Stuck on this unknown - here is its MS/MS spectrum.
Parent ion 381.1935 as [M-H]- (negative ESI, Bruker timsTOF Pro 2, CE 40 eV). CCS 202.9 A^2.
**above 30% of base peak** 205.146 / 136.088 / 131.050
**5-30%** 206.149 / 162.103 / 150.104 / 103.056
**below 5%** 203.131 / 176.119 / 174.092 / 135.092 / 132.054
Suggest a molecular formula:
C21H26N4O3
Structural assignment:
CC(C)c1ccnc(N2CCN(C(=O)CCc3ccccc3C(=O)O)CC2)n1
